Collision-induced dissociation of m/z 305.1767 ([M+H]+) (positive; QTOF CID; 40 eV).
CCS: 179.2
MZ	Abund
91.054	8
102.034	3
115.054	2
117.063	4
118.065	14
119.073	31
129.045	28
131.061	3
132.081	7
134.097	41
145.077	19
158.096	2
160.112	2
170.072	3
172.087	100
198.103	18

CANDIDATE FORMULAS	C19H20N4 (+2.1 ppm), C11H21F5N4 (+2.6 ppm), C15H26ClFN2O (-7.7 ppm), C8H22F2N6O4 (+7.8 ppm); 21 CHNOPSFCl formulas within 10 ppm
FORMULA	C19H20N4
SMILES	Cc1cccc(N2CCN(c3cnc4ccccc4n3)CC2)c1
